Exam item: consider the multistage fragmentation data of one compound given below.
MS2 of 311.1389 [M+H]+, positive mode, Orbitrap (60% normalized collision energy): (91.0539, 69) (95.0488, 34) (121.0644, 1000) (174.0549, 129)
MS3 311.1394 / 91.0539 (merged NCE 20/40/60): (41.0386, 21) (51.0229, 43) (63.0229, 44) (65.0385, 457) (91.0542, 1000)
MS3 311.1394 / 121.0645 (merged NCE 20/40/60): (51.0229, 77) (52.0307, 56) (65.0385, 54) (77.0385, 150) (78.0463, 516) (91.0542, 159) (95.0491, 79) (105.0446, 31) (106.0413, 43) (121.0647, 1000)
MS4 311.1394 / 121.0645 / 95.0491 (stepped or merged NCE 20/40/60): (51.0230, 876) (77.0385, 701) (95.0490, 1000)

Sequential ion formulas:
C18H19N2O3+, minus C11H12N2O3 gives C7H7+
C18H19N2O3+, minus C10H10N2O2 gives C8H9O+, minus C2H2 gives C6H7O+
- Molecular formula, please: C18H18N2O3
- Record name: N-[(4-METHOXYPHENYL)METHYL]-1-METHYL-2-OXO-2,3-DIHYDRO-1H-INDOLE-5-CARBOXAMIDE
- Give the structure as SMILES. COc1ccc(CNC(=O)c2ccc3c(c2)CC(=O)N3C)cc1
